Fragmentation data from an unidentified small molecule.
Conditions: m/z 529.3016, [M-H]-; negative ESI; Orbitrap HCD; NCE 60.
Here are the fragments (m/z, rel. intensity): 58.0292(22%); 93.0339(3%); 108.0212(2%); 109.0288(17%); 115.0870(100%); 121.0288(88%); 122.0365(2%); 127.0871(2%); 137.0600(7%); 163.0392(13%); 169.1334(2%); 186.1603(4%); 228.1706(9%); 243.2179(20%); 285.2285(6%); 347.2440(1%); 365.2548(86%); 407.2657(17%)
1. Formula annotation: C28H42N4O6
2. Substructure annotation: amide; phenol; primary amine; secondary amine; benzene ring
3. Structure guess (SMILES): NCCCN(CCCCNCCCNC(=O)CCc1ccc(O)c(O)c1)C(=O)CCc1ccc(O)c(O)c1
4. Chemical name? Kukoamine B
